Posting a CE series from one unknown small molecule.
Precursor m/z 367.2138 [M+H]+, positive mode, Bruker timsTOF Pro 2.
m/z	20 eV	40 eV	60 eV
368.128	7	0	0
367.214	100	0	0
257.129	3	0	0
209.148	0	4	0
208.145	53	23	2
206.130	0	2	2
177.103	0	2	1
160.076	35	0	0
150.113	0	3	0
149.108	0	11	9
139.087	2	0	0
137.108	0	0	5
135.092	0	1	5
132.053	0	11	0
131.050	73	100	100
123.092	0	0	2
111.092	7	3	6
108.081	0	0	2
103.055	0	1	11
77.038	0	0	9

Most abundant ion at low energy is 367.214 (C21H27N4O2+); at high energy it is 131.050 (C9H7O+).
FRAGMENTS	208.145 C11H18N3O+, 160.076 C10H10NO+, 149.108 C9H13N2+, 131.050 C9H7O+, 103.055 C8H7+
FORMULA	C21H26N4O2
SMILES	Cc1nn(C)c(C)c1C1C(CNCc2cc3ccccc3o2)CC(=O)N1C
